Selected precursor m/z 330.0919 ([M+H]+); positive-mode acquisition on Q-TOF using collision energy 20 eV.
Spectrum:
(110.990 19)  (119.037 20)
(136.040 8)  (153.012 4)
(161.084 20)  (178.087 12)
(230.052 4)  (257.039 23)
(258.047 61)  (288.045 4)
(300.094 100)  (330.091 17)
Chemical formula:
C16H15N3O3S
rdbe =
11
Which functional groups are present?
amide; benzene ring; thiophene
Best-matching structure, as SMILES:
O=C(Nc1nonc1-c1ccc(OC(C)C)cc1)c1cccs1
